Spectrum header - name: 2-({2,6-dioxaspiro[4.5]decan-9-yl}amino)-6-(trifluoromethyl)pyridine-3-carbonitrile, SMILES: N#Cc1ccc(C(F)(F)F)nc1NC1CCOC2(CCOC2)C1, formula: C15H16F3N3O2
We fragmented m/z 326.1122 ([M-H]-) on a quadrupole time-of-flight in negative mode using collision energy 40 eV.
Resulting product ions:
- Intermediate [5-30%]: 116.025 [C6H2N3-],185.033 [C8H4F3N2-],212.044 [C9H5F3N3-],220.068 [C11H8F2N3-],266.092 [C13H11F3N3-],296.102 [C14H13F3N3O-]
- Dominant [above 30% of base peak]: 186.029 [C7H3F3N3-],326.113 [C15H15F3N3O2-]
CCS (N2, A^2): 170.7
